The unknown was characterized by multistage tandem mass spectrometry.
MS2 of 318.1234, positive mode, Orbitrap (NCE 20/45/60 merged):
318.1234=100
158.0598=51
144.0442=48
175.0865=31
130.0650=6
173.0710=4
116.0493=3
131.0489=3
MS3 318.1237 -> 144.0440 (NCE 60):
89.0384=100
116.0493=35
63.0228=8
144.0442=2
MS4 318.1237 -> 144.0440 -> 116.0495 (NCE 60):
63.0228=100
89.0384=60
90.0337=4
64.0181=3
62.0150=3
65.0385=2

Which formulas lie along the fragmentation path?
C19H16N3O2+ -(C10H10N2O)-> C9H6NO+ -(CO)-> C8H6N+
1. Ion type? [M+H]+
2. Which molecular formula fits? C19H15N3O2
3. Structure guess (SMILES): O=C(NCc1ccc(-c2ccoc2)nc1)c1c[nH]c2ccccc12
